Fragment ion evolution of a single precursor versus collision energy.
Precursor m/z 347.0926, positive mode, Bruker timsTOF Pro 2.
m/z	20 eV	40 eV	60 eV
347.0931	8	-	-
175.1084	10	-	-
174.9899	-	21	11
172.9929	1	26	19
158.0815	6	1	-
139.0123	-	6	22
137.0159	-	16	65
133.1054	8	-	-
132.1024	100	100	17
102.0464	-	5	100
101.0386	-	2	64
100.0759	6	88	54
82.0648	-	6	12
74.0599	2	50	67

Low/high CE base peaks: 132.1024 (C6H14NO2+) / 102.0464 (C8H6+).
ADDUCT	[M+H]+
FRAGMENTS	175.1084 C7H15N2O3+; 172.9929 C8H7Cl2+; 137.0159 C8H6Cl+; 132.1024 C6H14NO2+; 102.0464 C8H6+; 101.0386 C8H5+; 100.0759 C5H10NO+; 82.0648 C5H8N+
FORMULA	C15H20Cl2N2O3
SMILES	COCC1CN(C(=O)NC(C)c2cccc(Cl)c2Cl)CCO1
